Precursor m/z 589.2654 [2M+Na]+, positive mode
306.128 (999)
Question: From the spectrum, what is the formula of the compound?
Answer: C15H19F2NO2
Question: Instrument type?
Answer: Bruker timsTOF Pro 2
Question: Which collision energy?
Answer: stepped 20/40/60 eV
Question: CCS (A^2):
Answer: 240.4
